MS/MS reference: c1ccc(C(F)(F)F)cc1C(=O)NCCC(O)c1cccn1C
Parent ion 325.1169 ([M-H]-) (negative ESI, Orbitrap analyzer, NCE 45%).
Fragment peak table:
(41.9982 46) <CNO->, (122.0611 10) <C7H8NO->, (145.0272 6) <C7H4F3->, (188.0328 100) <C8H5F3NO->
